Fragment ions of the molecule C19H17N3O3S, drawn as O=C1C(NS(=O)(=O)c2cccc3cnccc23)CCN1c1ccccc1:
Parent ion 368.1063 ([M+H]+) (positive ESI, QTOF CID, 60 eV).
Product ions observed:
77.0388	23	C6H5+
101.0389	30	C8H5+
102.0467	44	C8H6+
103.0502	22
106.0656	40	C7H8N+
117.0577	30	C8H7N+
118.0653	31	C8H8N+
128.0501	124	C9H6N+
129.0579	999	C9H7N+
146.0605	65	C9H8NO+
